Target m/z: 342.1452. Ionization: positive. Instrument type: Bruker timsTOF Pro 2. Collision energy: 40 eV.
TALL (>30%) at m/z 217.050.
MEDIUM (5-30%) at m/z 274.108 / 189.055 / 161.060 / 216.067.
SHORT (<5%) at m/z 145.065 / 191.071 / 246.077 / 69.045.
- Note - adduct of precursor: [M+H]+
- What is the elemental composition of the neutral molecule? C18H19N3O4
- Structure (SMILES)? COc1ccc2c(CC(=O)NCCCn3ccnc3)cc(=O)oc2c1
